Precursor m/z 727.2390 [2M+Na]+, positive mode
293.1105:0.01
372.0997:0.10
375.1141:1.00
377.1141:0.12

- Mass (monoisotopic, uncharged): 352.1245
- Anyone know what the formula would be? C20H20N2O2S
- Assigned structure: c1(C(=O)NC(C)(C)c2nc(C)cs2)cccc(Oc2ccccc2)c1
- Which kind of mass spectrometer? Bruker timsTOF Pro 2
- CE: stepped 20/40/60 eV
- CCS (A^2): 260.3
